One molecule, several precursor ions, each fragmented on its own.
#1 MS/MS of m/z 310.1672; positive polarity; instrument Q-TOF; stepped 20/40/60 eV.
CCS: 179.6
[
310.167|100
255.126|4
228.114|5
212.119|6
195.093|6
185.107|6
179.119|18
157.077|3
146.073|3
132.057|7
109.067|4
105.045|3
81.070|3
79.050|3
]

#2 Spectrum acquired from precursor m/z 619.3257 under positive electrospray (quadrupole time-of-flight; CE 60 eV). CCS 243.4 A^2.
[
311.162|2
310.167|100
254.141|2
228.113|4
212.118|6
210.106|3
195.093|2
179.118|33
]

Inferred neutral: 309.1599 from 310.1672 as [M+H]+, 309.1592 from 619.3257 as [2M+H]+
{"formula": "C17H19N5O", "fragments": "from the [2M+H]+ precursor, 310.167 C17H20N5O+, 212.118 C13H14N3+, 179.118 C10H15N2O+", "name": "3-[(3aR,6aR)-3a-(5-ethyl-1,3,4-oxadiazol-2-yl)-octahydrocyclopenta[c]pyrrol-2-yl]pyridine-4-carbonitrile", "smiles": "CCc1nnc(C23CCCC2CN(c2cnccc2C#N)C3)o1"}
